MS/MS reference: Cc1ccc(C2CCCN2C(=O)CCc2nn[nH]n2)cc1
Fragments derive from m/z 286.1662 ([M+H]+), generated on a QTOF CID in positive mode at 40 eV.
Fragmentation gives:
LARGE (above 30% of base peak): 105.0706 [C8H9+], 130.0783 [C10H10+], 145.1020 [C11H13+]
MEDIUM (5-30%): 91.0547 [C7H7+], 115.0550 [C9H7+], 117.0707 [C9H9+], 125.0466 [C4H5N4O+], 128.0626 [C10H8+], 129.0705 [C10H9+], 143.0863 [C11H11+]
SMALL (below 5%): 69.0451, 79.0543 [C6H7+], 103.0551 [C8H7+]
